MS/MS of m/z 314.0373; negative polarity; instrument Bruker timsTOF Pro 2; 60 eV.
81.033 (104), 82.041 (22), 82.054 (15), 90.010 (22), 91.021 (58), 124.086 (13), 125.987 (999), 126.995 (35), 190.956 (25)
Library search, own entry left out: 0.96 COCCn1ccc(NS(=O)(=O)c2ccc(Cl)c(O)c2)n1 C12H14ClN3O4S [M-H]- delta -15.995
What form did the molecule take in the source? [M-H]-
Q: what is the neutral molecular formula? C12H14ClN3O3S
Any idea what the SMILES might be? CC(C)n1ccc(NS(=O)(=O)c2ccc(Cl)c(O)c2)n1
